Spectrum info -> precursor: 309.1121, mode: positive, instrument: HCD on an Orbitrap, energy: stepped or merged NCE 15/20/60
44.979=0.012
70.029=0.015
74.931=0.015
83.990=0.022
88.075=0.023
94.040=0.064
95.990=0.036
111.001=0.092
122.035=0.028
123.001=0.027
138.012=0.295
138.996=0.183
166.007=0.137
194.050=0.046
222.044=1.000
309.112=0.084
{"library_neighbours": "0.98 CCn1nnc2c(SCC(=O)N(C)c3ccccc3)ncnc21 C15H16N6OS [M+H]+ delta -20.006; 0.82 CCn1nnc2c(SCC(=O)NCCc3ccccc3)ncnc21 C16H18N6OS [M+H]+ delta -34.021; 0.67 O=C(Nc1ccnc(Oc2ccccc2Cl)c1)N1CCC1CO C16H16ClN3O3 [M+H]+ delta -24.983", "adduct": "[M+H]+", "formula": "C12H16N6O2S", "precursor_ion": "C12H17N6O2S+", "fragments": "222.044 C8H8N5OS+; 194.050 C7H8N5S+; 95.990 C4H2NS+", "neutral_losses": "C4H9NO (morpholine) to 222.044", "smiles": "CCn1nnc2c(SCC(=O)N3CCOCC3)ncnc21"}
